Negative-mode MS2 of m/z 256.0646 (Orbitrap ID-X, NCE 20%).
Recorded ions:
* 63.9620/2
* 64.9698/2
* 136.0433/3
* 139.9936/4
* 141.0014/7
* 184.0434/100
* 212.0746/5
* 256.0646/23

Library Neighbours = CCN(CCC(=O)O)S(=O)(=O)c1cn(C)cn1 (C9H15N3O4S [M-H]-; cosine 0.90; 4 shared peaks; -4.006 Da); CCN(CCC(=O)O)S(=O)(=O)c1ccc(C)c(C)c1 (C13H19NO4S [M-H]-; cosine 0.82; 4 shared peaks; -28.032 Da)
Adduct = [M-H]-
Neutral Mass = 257.0722
Formula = C11H15NO4S
Precursor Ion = C11H14NO4S-
Neutral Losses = CO2 (carbon dioxide) to 212.0746
Name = Etebenecid
Smiles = CCN(CC)S(=O)(=O)c1ccc(C(=O)O)cc1
